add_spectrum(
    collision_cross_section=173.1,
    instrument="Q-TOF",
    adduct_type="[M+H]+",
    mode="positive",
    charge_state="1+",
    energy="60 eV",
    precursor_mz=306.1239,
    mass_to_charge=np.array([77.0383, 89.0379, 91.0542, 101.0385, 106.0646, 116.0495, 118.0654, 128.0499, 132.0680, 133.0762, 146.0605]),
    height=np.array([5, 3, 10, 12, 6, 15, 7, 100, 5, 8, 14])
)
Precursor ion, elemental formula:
C18H16N3O2+
What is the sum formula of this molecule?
C18H15N3O2
Count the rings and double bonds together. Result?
13
Groups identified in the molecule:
amide, lactam, benzene ring, indole
Putative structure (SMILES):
O=C1CC(C(=O)Nc2ccc3[nH]ccc3c2)c2ccccc2N1
Name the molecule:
N-(1H-indol-5-yl)-2-oxo-1,2,3,4-tetrahydroquinoline-4-carboxamide
